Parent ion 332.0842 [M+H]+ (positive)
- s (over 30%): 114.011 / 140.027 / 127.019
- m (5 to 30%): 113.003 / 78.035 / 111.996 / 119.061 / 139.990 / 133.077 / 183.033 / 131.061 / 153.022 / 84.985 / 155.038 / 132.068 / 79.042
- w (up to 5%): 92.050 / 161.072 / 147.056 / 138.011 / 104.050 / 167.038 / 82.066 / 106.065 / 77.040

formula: C13H18ClN3O3S
smiles: CCS(=O)(=O)NC1CCN(C(=O)c2ccncc2Cl)CC1
instrument: Bruker timsTOF Pro 2
collision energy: 60 eV
ccs: 172.1
